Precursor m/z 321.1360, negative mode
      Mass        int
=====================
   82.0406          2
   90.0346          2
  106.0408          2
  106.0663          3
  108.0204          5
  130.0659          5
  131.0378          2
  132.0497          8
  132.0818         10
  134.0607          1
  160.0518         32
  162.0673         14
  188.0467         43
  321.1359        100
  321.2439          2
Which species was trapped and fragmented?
[M-H]-
Possible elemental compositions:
C18H18N4O2 (+0.9 ppm), C15H19FN4O3 (-2.6 ppm), C15H22N4O2S (-9.5 ppm), C10H19FN6O5 (+9.9 ppm); 40 CHNOPSFCl formulas within 10 ppm
What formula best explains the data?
C18H18N4O2
What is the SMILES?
Cc1[nH]c2ccnn2c(=O)c1CC(=O)Nc1ccc2c(c1)CCC2
Instrument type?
Bruker timsTOF Pro 2
Collision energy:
20/40/60 eV combined
Collision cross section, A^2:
183.1
